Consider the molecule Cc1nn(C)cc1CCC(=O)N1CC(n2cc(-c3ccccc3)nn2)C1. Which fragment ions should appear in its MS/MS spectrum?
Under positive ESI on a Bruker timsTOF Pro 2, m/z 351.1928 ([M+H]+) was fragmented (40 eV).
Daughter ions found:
+++, 30-100% at m/z 109.0766 [C6H9N2+] 151.0873 [C8H11N2O+].
++, 5-30% at m/z 123.0922 [C7H11N2+] 124.0996 [C7H12N2+] 156.0811 97.0764 [C5H9N2+] 83.0737 [C5H9N+] 144.0813.
+, 0-5% at m/z 146.0721 [C8H8N3+] 239.1179 117.0703 211.1231.
Collision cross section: 179.6
